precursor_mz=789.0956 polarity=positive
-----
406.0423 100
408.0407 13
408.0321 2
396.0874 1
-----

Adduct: [2M+Na]+. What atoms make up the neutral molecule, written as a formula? C16H18ClN3O2S2. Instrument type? Bruker timsTOF Pro 2. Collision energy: 40 eV. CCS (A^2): 268.2.
